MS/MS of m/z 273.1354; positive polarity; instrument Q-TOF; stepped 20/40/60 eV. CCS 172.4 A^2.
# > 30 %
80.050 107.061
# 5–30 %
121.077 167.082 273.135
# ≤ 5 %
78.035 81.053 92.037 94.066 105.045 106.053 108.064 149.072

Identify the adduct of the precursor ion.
[M+H]+
Identify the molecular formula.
C14H16N4O2
Which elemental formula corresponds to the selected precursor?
C14H17N4O2+
Which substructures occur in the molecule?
amide, alcohol, pyridine, pyrazole
Structure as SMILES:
Cn1cc(C2CC2C(=O)Nc2ncccc2CO)cn1
